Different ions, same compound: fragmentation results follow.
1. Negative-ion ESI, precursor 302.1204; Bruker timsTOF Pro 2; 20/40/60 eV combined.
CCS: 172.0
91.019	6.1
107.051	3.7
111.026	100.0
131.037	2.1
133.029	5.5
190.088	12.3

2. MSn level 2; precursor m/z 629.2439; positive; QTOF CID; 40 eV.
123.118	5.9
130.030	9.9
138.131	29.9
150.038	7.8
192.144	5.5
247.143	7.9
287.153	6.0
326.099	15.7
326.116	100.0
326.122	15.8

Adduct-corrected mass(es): 303.1277 from 302.1204 as [M-H]-; 303.1273 from 629.2439 as [2M+Na]+.
Q: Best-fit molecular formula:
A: C17H18FNO3
Q: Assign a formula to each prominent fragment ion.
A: from the [M-H]- precursor, 190.088 C11H12NO2-; 133.029 C8H5O2-; 111.026 C6H4FO-; 91.019 C6H3O-
Q: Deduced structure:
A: c1cccc(CC(=O)NCC(C)Oc2ccccc2F)c1O
